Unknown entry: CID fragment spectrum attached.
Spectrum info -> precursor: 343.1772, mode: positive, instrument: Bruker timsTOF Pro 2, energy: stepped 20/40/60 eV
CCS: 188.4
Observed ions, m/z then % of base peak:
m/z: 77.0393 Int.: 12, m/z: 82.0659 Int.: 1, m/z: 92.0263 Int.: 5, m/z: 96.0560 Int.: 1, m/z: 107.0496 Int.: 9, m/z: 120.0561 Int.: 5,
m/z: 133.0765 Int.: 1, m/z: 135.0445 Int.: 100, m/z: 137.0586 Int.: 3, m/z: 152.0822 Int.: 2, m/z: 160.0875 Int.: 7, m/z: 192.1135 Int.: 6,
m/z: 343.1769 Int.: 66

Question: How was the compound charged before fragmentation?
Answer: [M+H]+
Question: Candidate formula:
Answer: C18H22N4O3
Question: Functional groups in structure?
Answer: amide; methoxy; aniline nitrogen; benzene ring; pyrrolidine; pyrimidine
Question: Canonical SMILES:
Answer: COc1ccc(C(=O)NCC2CC(OC)CN2c2ccncn2)cc1
